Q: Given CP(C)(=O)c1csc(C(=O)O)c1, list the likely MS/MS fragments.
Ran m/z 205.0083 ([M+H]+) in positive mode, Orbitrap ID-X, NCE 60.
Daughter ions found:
Small (<5%):
82.9948 [C4H3S+] / 46.9681
Medium (5-30%):
110.9898 [C5H3OS+] / 48.9837 / 47.0044 [CH4P+]
Large (>30%):
95.0255
